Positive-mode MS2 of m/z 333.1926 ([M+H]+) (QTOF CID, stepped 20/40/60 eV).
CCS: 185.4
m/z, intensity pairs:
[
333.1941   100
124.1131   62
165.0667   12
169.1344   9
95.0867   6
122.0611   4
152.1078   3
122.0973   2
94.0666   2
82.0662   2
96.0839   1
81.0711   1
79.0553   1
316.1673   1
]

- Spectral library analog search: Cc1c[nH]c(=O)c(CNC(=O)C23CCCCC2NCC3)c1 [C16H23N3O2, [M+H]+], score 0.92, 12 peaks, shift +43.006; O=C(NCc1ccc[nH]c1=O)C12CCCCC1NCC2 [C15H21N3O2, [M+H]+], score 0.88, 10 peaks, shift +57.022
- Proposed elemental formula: C17H24N4O3
- Key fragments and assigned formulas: 169.1344 C9H17N2O+, 165.0667 C8H9N2O2+, 124.1131 C8H14N+
- Annotated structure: O=C(NCc1cn(C2CC2)c(=O)[nH]c1=O)C12CCCCC1NCC2
